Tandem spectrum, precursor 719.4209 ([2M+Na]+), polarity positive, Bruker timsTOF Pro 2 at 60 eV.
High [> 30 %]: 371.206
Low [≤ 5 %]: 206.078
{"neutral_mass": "348.2161", "formula": "C18H28N4O3"}
